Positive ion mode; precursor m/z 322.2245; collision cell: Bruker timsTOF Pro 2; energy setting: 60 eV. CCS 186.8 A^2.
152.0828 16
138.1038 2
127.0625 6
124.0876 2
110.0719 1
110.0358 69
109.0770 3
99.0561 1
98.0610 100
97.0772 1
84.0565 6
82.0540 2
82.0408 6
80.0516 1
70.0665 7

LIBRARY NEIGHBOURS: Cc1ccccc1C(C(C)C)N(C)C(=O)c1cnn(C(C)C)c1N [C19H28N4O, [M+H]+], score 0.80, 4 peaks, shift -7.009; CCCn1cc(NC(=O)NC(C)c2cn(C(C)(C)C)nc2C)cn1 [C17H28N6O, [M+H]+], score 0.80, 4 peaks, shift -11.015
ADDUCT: [M+H]+
FORMULA: C16H27N5O2
PRECURSOR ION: C16H28N5O2+
FRAGMENTS: 152.0828 C7H10N3O+, 110.0358 C4H4N3O+, 98.0610 C5H8NO+
DIAGNOSTIC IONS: 70.0665 = pyrrolinium (proline/pyrrolidine immonium)
SMILES: CC(C)Cn1ncc(NC(=O)NC2CC(=O)N(C)C2)c1C(C)C
